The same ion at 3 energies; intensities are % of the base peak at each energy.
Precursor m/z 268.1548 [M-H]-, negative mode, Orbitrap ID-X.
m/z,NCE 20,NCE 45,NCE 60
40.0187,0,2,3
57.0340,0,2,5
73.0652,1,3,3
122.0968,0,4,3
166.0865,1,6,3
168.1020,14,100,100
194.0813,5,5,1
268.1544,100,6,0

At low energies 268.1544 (C14H22NO4-) dominates the spectrum; 168.1020 (C9H14NO2-) does so at high energies.
Question: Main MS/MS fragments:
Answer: 168.1020 C9H14NO2-
Question: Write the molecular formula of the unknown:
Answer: C14H23NO4
Question: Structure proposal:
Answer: O(C(=O)N1C(C(=O)O)CC2CCCCC21)C(C)(C)C
